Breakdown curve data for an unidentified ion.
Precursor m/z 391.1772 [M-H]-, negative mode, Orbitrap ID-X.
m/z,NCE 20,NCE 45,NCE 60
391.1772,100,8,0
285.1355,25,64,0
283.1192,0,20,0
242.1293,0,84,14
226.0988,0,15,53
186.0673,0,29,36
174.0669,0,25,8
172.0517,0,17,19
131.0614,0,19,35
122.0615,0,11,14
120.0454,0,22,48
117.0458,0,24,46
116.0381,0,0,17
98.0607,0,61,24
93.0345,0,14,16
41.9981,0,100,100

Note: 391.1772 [C22H23N4O3-] is the top peak at low CE, replaced by 41.9981 [CNO-] once the energy is high.
Question: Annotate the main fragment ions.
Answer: 285.1355 C15H17N4O2-, 283.1192 C15H15N4O2-, 226.0988 C13H12N3O-, 186.0673 C10H8N3O-, 174.0669 C9H8N3O-, 172.0517 C9H6N3O-, 122.0615 C7H8NO-, 120.0454 C7H6NO-
Question: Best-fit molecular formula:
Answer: C22H24N4O3
Question: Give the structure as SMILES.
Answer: COc1ccccc1CNC(=O)C1CCCN(C(=O)c2ccc3[nH]ncc3c2)C1
